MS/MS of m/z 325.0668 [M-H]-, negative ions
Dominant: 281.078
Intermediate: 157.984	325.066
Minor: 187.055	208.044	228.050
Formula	C14H15FN2O4S
Neutral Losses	CO2 (carbon dioxide) to 281.078
Groups	carboxylic acid, nitrile, sulfonamide, benzene ring, aryl fluoride
Smiles	OC(=O)c1ccc(S(=O)(=O)N(CCC#N)CC2CC2)c(F)c1
Instrument	Bruker timsTOF Pro 2
Collision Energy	20 eV
Ccs	176.4
